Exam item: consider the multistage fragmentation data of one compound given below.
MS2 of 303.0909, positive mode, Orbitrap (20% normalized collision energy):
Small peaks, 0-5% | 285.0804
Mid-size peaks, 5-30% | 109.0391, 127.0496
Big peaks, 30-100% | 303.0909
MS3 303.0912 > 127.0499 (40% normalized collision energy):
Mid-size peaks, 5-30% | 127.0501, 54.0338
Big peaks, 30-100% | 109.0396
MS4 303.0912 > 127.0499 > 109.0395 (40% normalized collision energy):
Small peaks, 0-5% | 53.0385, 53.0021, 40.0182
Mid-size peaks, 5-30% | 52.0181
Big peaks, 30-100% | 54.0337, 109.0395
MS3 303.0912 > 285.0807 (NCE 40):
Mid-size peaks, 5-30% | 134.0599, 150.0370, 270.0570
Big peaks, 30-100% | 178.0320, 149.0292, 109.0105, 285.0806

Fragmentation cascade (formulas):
C14H15N4O2S+ -(H2O)-> C14H13N4OS+
1. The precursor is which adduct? [M+H]+
2. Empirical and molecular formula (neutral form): C14H14N4O2S
3. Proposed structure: COc1ccc(C)c2sc(NC(=O)c3ccn(C)n3)nc12
